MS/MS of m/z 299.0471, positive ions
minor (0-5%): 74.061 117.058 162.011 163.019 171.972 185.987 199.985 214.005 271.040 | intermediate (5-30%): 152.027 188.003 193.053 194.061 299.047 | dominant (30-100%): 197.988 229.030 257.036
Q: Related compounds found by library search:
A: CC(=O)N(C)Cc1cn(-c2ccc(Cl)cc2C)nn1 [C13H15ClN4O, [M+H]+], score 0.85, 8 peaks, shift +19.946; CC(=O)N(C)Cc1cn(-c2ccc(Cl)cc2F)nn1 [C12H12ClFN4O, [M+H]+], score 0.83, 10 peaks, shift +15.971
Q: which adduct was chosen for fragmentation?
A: [M+H]+
Q: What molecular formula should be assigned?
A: C12H12Cl2N4O
Q: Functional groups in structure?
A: amide; benzene ring; aryl chloride
Q: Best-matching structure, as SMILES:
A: CC(=O)N(C)Cc1cn(-c2cccc(Cl)c2Cl)nn1
Q: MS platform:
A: Bruker timsTOF Pro 2
Q: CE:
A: 20 eV
Q: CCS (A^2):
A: 163.8
